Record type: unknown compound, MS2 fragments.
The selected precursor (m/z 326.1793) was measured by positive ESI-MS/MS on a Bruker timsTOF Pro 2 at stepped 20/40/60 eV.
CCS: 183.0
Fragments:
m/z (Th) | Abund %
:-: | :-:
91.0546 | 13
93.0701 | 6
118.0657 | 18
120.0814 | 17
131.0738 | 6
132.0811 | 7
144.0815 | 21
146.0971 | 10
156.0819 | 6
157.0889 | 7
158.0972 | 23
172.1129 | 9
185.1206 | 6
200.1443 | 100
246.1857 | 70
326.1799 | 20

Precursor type [M+H]+; M(neutral) = 326.1793 - 1.0073 = 325.1720 Da.
Mass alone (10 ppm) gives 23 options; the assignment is C17H27NO3S, error +2.6 ppm, RDBE 5.
Annotated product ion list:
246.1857 C16H24NO+, loss of CH4O2S
200.1443 C14H18N+, loss of C3H10O3S
172.1129 C12H14N+, loss of C5H14O3S
158.0972 C11H12N+, loss of C6H16O3S
146.0971 C10H12N+, loss of C7H16O3S
144.0815 C10H10N+, loss of C7H18O3S
120.0814 C8H10N+, loss of C9H18O3S
118.0657 C8H8N+, loss of C9H20O3S
91.0546 C7H7+, loss of C10H21NO3S; benzyl/tropylium
Each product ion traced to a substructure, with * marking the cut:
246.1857 *Cc1ccccc1NCC1CCC(OCC)CC1
200.1443 *Cc1ccccc1NCC1CCC(*)CC1
120.0814 *CNc1ccccc1C*
118.0657 *CNc1ccccc1C*
The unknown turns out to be N-[(4-ethoxycyclohexyl)methyl]-2-(methanesulfonylmethyl)aniline; its formula is C17H27NO3S and its SMILES is CCOC1CCC(CNc2ccccc2CS(C)(=O)=O)CC1.
